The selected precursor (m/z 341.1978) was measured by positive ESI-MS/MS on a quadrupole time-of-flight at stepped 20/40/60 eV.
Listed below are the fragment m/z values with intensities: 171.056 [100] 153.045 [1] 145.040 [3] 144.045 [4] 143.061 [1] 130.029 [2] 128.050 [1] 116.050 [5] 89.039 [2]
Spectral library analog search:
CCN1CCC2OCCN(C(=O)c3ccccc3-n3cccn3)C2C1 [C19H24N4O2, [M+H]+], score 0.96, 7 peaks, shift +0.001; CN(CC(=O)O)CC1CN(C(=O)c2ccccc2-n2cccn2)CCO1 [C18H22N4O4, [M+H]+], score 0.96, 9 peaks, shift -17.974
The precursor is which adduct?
[M+H]+
How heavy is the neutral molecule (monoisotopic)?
340.1899
Which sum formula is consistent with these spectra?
C19H24N4O2
Structural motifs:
amide; benzene ring; piperazine; pyrazole
Identify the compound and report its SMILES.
CC(C)(C)C(=O)N1CCN(C(=O)c2ccccc2-n2cccn2)CC1
